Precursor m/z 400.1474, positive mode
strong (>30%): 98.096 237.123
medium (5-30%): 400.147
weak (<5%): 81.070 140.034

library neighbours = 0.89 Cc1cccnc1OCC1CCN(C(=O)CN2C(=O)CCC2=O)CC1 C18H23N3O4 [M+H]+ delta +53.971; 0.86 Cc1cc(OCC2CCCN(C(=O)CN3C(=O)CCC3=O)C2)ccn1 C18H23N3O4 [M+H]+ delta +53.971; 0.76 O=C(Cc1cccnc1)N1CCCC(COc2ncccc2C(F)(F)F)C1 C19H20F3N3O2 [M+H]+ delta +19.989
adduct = [M+H]+
neutral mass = 399.1406
candidate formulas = C23H23ClFNO2 (0.0 ppm), C17H31Cl2NO3S (-0.1 ppm), C24H21N3OS (-1.0 ppm), C18H20F3N3O4 (-1.2 ppm); 67 CHNOPSFCl formulas within 5 ppm
formula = C18H20F3N3O4
smiles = O=C(CN1C(=O)CCC1=O)N1CCC(COc2cccc(C(F)(F)F)n2)CC1
instrument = Orbitrap ID-X
collision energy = NCE 20
